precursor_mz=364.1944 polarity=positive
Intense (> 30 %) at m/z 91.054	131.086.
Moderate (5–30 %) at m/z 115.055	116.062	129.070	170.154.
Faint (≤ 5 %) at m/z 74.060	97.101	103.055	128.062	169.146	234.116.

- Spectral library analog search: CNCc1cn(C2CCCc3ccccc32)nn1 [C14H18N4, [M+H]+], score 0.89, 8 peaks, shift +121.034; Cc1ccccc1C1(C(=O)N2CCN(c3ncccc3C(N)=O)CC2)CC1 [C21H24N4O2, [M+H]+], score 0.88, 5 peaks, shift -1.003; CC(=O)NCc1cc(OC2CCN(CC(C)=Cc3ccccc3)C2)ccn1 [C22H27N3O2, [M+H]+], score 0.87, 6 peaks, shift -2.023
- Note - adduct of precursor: [M+H]+
- Elemental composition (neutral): C20H29NO3S
- Write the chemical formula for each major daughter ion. 170.154 C10H20NO+; 131.086 C10H11+; 129.070 C10H9+; 116.062 C9H8+; 115.055 C9H7+; 91.054 C7H7+; 74.060 C3H8NO+
- 2D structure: CC1CCCCC1NC(=O)C(C)S(=O)(=O)Cc1ccccc1C1CC1
- Instrument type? Bruker timsTOF Pro 2
- CE: 20/40/60 eV combined
- CCS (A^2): 184.3
